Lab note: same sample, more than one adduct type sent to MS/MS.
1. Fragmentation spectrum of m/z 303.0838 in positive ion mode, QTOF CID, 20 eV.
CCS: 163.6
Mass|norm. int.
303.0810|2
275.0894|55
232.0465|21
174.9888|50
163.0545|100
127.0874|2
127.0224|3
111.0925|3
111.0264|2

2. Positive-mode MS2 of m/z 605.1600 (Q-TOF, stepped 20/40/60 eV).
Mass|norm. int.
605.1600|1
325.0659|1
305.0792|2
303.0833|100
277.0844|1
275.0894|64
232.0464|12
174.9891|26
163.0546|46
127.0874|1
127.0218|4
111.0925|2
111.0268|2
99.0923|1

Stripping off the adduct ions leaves 302.0765 from 303.0838 as [M+H]+, 302.0764 from 605.1600 as [2M+H]+.
Molecular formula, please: C12H18N2O3S2. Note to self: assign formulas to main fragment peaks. from the [M+H]+ precursor, 275.0894 C11H19N2O2S2+; 232.0465 C9H14NO2S2+; 174.9888 C6H7O2S2+; 163.0545 C5H11N2O2S+. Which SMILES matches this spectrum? Cc1cc(C)c(S(=O)(=O)N2CCCNC(=O)C2C)s1.
